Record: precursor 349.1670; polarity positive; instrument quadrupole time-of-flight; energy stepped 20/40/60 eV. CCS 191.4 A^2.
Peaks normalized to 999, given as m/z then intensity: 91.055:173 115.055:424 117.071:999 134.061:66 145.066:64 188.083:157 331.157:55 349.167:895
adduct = [M+H]+
formula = C20H20N4O2
name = N-{[5-(4-methoxyphenyl)-1H-1,2,4-triazol-3-yl]methyl}-1-phenylcyclopropane-1-carboxamide
smiles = COc1ccc(-c2nc(CNC(=O)C3(c4ccccc4)CC3)n[nH]2)cc1
